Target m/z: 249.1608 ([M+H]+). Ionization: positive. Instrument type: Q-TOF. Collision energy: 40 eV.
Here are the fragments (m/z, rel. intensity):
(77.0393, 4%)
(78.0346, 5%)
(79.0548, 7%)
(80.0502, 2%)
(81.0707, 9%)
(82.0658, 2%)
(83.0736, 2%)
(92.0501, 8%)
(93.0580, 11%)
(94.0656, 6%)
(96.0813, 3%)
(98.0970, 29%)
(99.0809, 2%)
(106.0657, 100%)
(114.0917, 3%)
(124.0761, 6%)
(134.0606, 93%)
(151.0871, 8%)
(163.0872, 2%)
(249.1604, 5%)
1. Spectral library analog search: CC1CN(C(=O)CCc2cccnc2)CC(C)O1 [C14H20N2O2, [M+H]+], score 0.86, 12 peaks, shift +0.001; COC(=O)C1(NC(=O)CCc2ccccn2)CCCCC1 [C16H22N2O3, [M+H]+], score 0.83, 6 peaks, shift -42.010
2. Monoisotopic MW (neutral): 248.1525
3. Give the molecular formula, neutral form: C14H20N2O2
4. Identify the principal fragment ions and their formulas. 134.0606 C8H8NO+; 106.0657 C7H8N+; 98.0970 C6H12N+; 93.0580 C6H7N+; 81.0707 C6H9+
5. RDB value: 6
6. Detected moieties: amide, alcohol, pyridine, pyrrolidine
7. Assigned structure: CC1(C)C(O)CCN1C(=O)CCc1cccnc1
